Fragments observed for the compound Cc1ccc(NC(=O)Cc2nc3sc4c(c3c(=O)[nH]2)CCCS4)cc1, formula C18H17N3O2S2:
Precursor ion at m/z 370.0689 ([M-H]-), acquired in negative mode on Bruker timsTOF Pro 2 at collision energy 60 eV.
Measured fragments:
- > 30 %: 208.985 [C8H5N2OS2-]; 168.966
- 5–30 %: 167.958; 140.971
- ≤ 5 %: 203.029 [C10H7N2OS-]; 160.022
